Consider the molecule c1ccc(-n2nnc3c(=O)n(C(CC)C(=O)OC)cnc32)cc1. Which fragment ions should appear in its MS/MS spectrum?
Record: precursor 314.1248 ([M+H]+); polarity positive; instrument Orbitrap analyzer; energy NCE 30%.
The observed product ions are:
LARGE, over 30%:
254.1033 [C13H12N5O+] 226.0974 314.1244 [C15H16N5O3+]
MEDIUM, 5 to 30%:
185.0582 186.0660 282.0984 [C14H12N5O2+] 168.0555 143.0601 198.0658 159.0551 83.0601
SMALL, up to 5%:
244.1057 198.1020 214.0723 [C10H8N5O+] 170.0712 116.0492 149.0229
